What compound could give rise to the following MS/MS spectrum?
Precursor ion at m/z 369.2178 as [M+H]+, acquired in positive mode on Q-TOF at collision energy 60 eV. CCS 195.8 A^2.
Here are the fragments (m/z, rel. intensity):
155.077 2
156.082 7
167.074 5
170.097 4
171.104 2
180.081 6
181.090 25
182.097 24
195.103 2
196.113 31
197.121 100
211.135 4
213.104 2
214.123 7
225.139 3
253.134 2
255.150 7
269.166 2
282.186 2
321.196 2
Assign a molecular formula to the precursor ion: C22H29N2O3+
Give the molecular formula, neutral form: C22H28N2O3
Annotation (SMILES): Cc1cc(C)c2nc(C3CC3)cc(C(=O)N(C)CC3(O)CCOCC3)c2c1
Exam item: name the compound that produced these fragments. 2-cyclopropyl-N-[(4-hydroxyoxan-4-yl)methyl]-N,6,8-trimethylquinoline-4-carboxamide
